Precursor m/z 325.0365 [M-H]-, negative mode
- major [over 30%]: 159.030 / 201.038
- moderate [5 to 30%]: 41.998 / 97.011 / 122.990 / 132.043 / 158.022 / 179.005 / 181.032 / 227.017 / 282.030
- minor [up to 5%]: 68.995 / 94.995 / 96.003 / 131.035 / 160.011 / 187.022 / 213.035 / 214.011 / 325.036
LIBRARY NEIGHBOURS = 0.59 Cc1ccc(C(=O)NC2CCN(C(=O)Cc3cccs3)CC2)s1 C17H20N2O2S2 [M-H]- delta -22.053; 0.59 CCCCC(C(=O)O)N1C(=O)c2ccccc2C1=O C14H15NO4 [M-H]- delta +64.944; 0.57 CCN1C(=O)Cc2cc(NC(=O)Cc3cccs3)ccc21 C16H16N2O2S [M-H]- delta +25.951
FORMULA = C13H9F3N4OS
FRAGMENTS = 227.017 C8H2F3N4O-, 122.990 C6H3OS-, 41.998 CNO-
GROUPS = amide, thiophene, pyrazole, pyrimidine, trifluoromethyl
SMILES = s1cccc1CC(=O)Nc1cnc2cc(C(F)(F)F)nn2c1
INSTRUMENT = Orbitrap ID-X
COLLISION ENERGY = NCE 45
